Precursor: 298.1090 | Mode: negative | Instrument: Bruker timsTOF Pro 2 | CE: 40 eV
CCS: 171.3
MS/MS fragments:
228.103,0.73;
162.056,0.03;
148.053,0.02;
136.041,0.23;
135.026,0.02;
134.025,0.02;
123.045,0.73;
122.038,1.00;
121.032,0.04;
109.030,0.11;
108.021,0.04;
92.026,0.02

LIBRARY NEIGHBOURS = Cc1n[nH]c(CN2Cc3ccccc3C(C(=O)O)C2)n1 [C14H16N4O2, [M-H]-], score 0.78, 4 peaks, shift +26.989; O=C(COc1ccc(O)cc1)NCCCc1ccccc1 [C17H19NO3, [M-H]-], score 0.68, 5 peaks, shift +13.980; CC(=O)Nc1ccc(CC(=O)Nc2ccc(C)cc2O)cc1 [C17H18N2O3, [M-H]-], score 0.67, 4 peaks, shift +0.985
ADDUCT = [M-H]-
FORMULA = C17H17NO4
FRAGMENTS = 228.103 C14H14NO2-; 123.045 C7H7O2-; 122.038 C7H6O2-
SMILES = O=C(O)c1ccc(CNCc2cccc3c2OCCO3)cc1
